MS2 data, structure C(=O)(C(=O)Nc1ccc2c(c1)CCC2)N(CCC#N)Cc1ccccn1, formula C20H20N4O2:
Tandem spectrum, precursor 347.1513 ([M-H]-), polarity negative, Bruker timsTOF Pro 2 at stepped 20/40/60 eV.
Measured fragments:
# peak_mz,Int. [%],Ion
129.0571,13,C9H7N-
130.0657,59,C9H8N-
132.0811,100,C9H10N-
294.1257,75,C17H16N3O2-
CCS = 212.1
